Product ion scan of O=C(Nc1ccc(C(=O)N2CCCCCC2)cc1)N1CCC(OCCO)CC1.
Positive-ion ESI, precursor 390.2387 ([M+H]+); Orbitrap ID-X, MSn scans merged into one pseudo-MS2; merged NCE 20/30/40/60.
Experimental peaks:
63.023(29)
64.018(10)
65.039(21)
67.054(10)
84.081(11)
90.034(100)
92.049(14)
120.044(30)
146.024(100)
146.035(15)
219.149(11)
245.129(52)
